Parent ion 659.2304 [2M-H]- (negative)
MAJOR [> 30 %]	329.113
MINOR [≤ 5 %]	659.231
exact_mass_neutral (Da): 330.1191
From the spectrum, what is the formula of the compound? C15H17F3N2O3
Which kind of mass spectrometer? Bruker timsTOF Pro 2
CE: 20 eV
Collision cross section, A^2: 259.9
